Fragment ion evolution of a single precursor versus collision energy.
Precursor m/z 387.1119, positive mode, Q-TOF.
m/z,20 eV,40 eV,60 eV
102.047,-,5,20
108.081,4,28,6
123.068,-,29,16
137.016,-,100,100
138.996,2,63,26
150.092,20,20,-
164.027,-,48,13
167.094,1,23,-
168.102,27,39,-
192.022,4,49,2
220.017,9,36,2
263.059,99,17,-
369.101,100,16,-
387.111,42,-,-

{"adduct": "[M+H]+", "fragments": "369.101 C20H18ClN2O3+, 263.059 C13H12ClN2O2+, 220.017 C11H7ClNO2+, 192.022 C10H7ClNO+, 168.102 C9H14NO2+, 164.027 C9H7ClN+, 150.092 C9H12NO+, 108.081 C7H10N+", "formula": "C20H19ClN2O4", "smiles": "Cc1ccc(C2CN(C(=O)Cc3coc(-c4ccc(Cl)cc4)n3)CCO2)o1"}
